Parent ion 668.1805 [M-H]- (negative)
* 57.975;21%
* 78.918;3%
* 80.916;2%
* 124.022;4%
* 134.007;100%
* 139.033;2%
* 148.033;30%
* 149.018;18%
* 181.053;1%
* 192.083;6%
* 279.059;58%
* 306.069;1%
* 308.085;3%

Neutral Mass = 669.1880
Formula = C35H32FN5O4S2
Smiles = CN(C)CC#Cc1ccc(OCCCc2sc(N3CCc4cccc(C(=O)Nc5nc6ccccc6s5)c4C3)nc2C(=O)O)c(F)c1
Instrument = Orbitrap ID-X
Collision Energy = NCE 60%
